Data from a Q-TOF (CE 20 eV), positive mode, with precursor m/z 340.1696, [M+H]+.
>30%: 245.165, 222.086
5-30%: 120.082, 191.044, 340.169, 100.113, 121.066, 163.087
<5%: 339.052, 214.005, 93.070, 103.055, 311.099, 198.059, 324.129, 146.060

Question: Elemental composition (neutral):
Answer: C16H25N3O3S
Question: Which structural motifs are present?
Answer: sulfonamide; urea; benzene ring
Question: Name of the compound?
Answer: 1-cyclohexyl-3-({4-[(methylsulfamoyl)methyl]phenyl}methyl)urea
Question: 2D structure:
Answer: CNS(=O)(=O)Cc1ccc(CNC(=O)NC2CCCCC2)cc1
